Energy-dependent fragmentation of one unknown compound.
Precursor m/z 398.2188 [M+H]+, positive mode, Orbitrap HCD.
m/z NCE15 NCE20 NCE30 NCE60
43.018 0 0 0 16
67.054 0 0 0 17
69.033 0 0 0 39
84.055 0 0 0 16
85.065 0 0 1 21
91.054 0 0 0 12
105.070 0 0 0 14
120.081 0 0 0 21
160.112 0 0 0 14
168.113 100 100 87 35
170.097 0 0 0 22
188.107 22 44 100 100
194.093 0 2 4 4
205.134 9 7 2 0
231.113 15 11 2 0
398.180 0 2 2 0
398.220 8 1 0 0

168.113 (C8H14N3O+) dominates at low energy and 188.107 (C12H14NO+) at high energy.
Fragments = 231.113 C13H15N2O2+; 188.107 C12H14NO+; 170.097 C12H12N+; 168.113 C8H14N3O+; 160.112 C11H14N+; 120.081 C8H10N+; 105.070 C8H9+; 91.054 C7H7+
Formula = C21H27N5O3
Smiles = O=C(Nc1cnn(CC2CCCO2)c1)NC(CN1CCCC1=O)c1ccccc1
